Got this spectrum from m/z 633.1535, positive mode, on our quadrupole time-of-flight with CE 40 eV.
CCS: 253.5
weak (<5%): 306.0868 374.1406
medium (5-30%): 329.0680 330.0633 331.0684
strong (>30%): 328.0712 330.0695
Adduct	[2M+Na]+
Formula	C16H16ClNO3
Fragments	328.0712 C16H16ClNNaO3+
